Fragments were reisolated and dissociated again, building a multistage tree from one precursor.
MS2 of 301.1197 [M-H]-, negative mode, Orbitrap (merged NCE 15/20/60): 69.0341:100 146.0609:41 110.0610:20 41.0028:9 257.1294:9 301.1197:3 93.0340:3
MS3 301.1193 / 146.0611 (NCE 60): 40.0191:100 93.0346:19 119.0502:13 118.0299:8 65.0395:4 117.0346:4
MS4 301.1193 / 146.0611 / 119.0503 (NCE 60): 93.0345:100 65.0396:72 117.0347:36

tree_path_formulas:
C16H17N2O4-, minus C7H9NO3 gives C9H8NO-, minus CHN gives C8H7O-
FORMULA	C16H18N2O4
SMILES	Cc1noc(C)c1CN1CCOc2ccccc2C1C(=O)O
